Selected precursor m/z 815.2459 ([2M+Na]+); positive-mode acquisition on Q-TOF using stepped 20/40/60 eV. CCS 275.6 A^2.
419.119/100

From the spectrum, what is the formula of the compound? C19H19F3N2O4. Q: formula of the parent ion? C38H38F6N4NaO8+.
